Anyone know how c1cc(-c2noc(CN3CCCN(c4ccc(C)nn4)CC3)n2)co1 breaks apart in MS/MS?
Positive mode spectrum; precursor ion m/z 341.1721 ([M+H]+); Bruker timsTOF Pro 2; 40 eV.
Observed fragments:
mz = 96.0813 110.0723 121.0400 122.0719 136.0879 148.0877 150.1033 160.0878 162.1035 176.1192 205.1460
Height = 2.8 3.5 3.5 22.1 10.9 6.6 100.0 7.3 84.7 13.2 6.3
label = [C6H10N+] [C5H8N3+] [C6H5N2O+] [C6H8N3+] [C7H10N3+] [C8H10N3+] [C8H12N3+] [C9H10N3+] [C9H12N3+] [C10H14N3+] [C11H17N4+]
